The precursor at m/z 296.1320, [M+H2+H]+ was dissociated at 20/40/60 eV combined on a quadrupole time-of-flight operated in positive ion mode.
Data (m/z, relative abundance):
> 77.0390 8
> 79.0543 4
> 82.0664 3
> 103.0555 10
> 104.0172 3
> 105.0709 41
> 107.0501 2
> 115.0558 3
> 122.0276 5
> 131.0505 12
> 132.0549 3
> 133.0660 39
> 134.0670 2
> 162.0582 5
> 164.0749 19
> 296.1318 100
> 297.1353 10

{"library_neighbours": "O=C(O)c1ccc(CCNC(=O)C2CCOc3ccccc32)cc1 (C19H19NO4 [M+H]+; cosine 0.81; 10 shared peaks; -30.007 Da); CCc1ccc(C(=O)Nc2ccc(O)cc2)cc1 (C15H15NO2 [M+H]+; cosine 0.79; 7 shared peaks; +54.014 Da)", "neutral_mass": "293.1086", "candidate_formulas": "C15H17ClFN3 (-1.5 ppm), C15H19NO3S (+1.7 ppm), C13H16FN5S (-6.7 ppm), C8H16FN7O2S (+7.0 ppm), C12H21Cl2N3O (+9.9 ppm); 26 CHNOPSFCl formulas within 10 ppm", "formula": "C15H19NO3S", "smiles": "C1CN(Cc2coc3ccccc23)CCC(C)S1(=O)=O", "name": "4-[(1-benzofuran-3-yl)methyl]-7-methyl-1lambda6,4-thiazepane-1,1-dione"}
